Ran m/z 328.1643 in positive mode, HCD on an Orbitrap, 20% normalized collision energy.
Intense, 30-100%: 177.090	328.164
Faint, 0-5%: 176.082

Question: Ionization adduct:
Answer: [M+H]+
Question: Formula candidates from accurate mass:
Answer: C12H26ClN3O5 (+2.8 ppm), C11H26N3O6P (+3.4 ppm), C18H21N3O3 (-3.9 ppm), C10H23ClFN7O2 (-4.8 ppm); 20 CHNOPSFCl formulas within 5 ppm
Question: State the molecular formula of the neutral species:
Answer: C18H21N3O3
Question: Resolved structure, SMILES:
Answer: CCCOc1cccc(Oc2cc3c(cc2N)n(C)c(=O)n3C)c1
